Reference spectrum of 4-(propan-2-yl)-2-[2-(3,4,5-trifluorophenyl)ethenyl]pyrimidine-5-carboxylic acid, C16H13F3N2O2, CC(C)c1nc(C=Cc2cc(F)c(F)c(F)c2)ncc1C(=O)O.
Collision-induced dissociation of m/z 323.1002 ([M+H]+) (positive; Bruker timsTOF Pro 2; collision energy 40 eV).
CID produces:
67.054 : 21
77.038 : 19 C6H5+
79.054 : 15
80.050 : 43
81.057 : 65
93.057 : 5
94.065 : 100
95.049 : 7
96.081 : 69
98.060 : 6
112.076 : 13
122.061 : 39
140.071 : 9
184.037 : 20
251.079 : 7 C13H10F3N2+
263.079 : 26 C14H10F3N2+
264.087 : 11 C14H11F3N2+
307.069 : 18 C15H10F3N2O2+
308.075 : 10 C15H11F3N2O2+
323.101 : 21 C16H14F3N2O2+
